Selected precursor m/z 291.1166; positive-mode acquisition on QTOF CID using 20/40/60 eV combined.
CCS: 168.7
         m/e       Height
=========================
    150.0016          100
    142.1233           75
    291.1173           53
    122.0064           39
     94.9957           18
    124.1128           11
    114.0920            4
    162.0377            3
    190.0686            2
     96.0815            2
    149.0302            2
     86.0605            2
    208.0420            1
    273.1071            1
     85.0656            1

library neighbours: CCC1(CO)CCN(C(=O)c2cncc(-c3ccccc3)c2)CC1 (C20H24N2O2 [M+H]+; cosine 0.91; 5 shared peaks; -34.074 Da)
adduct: [M+H]+
candidate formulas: C15H15F5 (-0.2 ppm), C9H17F3N2O5 (+1.3 ppm), C15H18N2O2S (+1.5 ppm), C11H18N2O7 (-7.2 ppm); 38 CHNOPSFCl formulas within 10 ppm
formula: C15H18N2O2S
fragments: 150.0016 C7H4NOS+; 142.1233 C8H16NO+; 124.1128 C8H14N+; 122.0064 C6H4NS+; 114.0920 C6H12NO+
smiles: CC1CN(C(=O)c2cc3sccc3[nH]2)CC2(CCC2)O1
name: 6-methyl-8-{4H-thieno[3,2-b]pyrrole-5-carbonyl}-5-oxa-8-azaspiro[3.5]nonane
